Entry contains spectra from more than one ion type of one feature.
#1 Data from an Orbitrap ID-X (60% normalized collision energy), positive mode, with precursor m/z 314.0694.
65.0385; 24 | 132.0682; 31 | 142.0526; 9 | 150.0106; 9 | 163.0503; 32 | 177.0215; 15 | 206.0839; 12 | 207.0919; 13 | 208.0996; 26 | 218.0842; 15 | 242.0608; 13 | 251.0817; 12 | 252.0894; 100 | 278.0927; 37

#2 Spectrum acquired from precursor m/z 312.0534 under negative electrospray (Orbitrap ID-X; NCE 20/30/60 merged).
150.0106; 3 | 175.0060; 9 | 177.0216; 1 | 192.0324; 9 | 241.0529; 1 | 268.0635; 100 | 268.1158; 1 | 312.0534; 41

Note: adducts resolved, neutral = 313.0621 from 314.0694 as [M+H]+, 313.0607 from 312.0534 as [M-H]-.
FORMULA: C16H12ClN3O2
FRAGMENTS: from the [M-H]- precursor, 268.0635 C15H11ClN3-, 192.0324 C9H7ClN3-, 175.0060 C9H4ClN2-
CLASS: Organoheterocyclic compounds > Azoles > Pyrazoles
SMILES: Nc1c(-c2ccc(Cl)cc2)cnn1-c1ccc(C(=O)O)cc1
